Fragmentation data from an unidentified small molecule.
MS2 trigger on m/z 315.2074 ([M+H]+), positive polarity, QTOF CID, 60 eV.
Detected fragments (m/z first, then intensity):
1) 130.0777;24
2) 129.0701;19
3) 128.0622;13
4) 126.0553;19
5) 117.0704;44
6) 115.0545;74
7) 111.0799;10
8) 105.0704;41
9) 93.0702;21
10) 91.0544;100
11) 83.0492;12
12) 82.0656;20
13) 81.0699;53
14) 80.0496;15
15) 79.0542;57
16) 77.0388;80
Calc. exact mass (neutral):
314.1994
Annotated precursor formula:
C19H27N2O2+
From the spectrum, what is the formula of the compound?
C19H26N2O2
How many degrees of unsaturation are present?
8
Which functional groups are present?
urea; benzene ring; pyrrolidine
Structure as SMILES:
Cc1ccccc1C1(CNC(=O)N2CCC3(CCOC3)C2)CC1
